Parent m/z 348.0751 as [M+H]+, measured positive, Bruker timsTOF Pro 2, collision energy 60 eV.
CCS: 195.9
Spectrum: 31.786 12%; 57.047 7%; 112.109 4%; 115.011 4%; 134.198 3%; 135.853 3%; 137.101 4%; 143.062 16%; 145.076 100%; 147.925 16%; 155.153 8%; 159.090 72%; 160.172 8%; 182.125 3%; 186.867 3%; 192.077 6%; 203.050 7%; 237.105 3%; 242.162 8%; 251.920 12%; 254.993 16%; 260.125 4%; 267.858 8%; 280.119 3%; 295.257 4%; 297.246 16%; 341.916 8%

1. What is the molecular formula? C16H14ClN3O4
2. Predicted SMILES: c1(Cl)ccc(NC(=O)c2cccc(OCC(N)=O)c2)cc1C(N)=O
